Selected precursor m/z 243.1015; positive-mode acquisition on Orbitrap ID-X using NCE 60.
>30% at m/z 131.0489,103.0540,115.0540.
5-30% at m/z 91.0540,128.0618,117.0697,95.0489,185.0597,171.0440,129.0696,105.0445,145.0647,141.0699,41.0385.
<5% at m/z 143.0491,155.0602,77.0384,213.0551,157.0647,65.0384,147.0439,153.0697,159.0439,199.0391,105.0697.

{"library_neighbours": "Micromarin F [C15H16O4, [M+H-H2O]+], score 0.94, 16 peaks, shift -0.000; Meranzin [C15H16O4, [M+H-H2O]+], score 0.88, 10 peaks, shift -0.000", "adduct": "[M+H-H2O]+", "formula": "C15H16O4", "fragments": "131.0489 C9H7O+; 115.0540 C9H7+; 103.0540 C8H7+", "diagnostic_ions": "91.0540 = benzyl/tropylium; 77.0384 = phenyl", "class": "Coumarins and derivatives", "np_class": "Shikimates and Phenylpropanoids > Coumarins", "groups": "alcohol; methoxy; benzene ring", "smiles": "C=C(C)C(O)Cc1c(OC)ccc2ccc(=O)oc12", "name": "Auraptenol", "reported_from": "Murraya paniculata, Cnidium monnieri and 1 more"}
